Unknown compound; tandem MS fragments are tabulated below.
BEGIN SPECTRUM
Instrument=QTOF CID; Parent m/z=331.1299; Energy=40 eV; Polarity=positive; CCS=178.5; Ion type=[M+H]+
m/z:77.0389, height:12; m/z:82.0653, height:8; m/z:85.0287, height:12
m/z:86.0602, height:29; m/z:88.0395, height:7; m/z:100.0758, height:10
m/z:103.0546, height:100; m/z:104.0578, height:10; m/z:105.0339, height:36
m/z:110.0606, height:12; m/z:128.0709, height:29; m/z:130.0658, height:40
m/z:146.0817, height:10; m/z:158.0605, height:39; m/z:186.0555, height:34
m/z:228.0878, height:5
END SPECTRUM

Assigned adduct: [M+H]+. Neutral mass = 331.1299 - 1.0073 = 330.1226 Da.
Formula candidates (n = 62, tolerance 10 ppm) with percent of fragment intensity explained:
C10H18N8O3S +1.1 ppm, 89%
C17H18N2O5 +3.2 ppm, 97%
C15H15FN6O2 -4.3 ppm, 93%
C16H19N4O2P -5.9 ppm, 93%
Given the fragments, C17H18N2O5 is the most plausible formula (+3.2 ppm; RDBE 10).
Main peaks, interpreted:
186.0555 C11H8NO2+, loss of C6H11NO3
158.0605 C10H8NO+, loss of C7H11NO4
130.0658 C9H8N+, loss of C8H11NO5
128.0709 C6H10NO2+, loss of C11H9NO3
86.0602 C4H8NO+, loss of C13H11NO4
Structural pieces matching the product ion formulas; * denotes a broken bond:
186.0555 *C(=O)Cc1coc(-c2ccccc2)n1
158.0605 *Cc1coc(-c2ccccc2)n1
86.0602 *C1CN(*)CCO1
Assigned: 2-{4-[2-(2-phenyl-1,3-oxazol-4-yl)acetyl]morpholin-2-yl}acetic acid / C17H18N2O5 / O=C(O)CC1CN(C(=O)Cc2coc(-c3ccccc3)n2)CCO1
